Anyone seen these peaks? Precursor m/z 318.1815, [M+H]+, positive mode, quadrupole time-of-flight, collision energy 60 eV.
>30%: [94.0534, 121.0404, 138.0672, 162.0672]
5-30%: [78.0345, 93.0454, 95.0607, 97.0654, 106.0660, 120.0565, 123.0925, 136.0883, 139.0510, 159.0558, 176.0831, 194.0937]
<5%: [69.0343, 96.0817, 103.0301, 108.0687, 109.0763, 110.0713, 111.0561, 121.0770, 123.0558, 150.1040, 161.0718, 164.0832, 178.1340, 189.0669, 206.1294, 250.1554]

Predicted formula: C17H23N3O3
Identify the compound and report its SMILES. CC1OC(C)C(NC(=O)c2ccnc(NC(=O)C3CC3)c2)C1C
